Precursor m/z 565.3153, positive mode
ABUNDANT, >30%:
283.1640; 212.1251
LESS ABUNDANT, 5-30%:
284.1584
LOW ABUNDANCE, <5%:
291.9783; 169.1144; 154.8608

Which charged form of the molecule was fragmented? [2M+H]+
Neutral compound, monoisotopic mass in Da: 282.1544
Best-fit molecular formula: C15H20F2N2O
Resolved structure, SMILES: CNCC(=O)N(Cc1cc(F)ccc1F)C1CCCC1
Proper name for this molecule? N-cyclopentyl-N-[(2,5-difluorophenyl)methyl]-2-(methylamino)acetamide
Instrument: Bruker timsTOF Pro 2
Energy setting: 40 eV
Collision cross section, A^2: 231.2
